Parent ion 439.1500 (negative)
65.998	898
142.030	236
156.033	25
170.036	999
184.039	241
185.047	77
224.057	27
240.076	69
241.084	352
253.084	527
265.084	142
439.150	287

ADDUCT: [M-H]-
FORMULA: C22H19F3N6O
PRECURSOR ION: C22H18F3N6O-
SMILES: Cn1c(-c2n[nH]c(=O)c3ccccc23)nnc1N1CCC(c2ccc(C(F)(F)F)cc2)C1
INSTRUMENT: Orbitrap ID-X, MSn scans merged into one pseudo-MS2
COLLISION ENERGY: merged NCE 20/40/60
